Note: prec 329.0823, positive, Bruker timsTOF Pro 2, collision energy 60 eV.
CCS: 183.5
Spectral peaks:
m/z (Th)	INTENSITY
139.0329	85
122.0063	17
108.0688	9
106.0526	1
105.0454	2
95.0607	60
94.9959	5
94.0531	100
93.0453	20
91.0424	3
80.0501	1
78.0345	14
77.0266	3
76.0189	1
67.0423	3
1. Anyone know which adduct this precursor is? [M+H]+
2. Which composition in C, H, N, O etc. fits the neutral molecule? C14H12N6O2S
3. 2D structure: c1cnc(N)cc1CSc1nnnn1-c1ccc2c(c1)OCO2
